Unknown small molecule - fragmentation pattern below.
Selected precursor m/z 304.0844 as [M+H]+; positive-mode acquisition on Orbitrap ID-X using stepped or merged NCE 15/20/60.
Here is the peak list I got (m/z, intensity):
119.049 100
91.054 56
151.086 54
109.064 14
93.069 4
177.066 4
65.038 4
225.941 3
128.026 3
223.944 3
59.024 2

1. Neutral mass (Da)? 303.0775
2. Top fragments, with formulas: 177.066 C9H9N2O2+, 151.086 C8H11N2O+, 128.026 C6H7ClN+, 119.049 C8H7O+, 93.069 C7H9+, 91.054 C7H7+
3. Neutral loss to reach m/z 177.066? C6H6ClN
4. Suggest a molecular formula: C15H14ClN3O2
5. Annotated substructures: amide; urea; benzene ring; aryl chloride
6. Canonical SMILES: Cc1ccccc1C(=O)NNC(=O)Nc1ccc(Cl)cc1
